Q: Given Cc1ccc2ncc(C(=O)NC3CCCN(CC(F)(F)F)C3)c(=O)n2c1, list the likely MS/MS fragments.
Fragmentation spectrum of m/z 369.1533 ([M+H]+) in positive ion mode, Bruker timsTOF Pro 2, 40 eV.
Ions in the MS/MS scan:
Faint [0-5%]: 112.0372
Moderate [5-30%]: 92.0499 119.0606 186.0661
Intense [30-100%]: 166.0844 187.0508
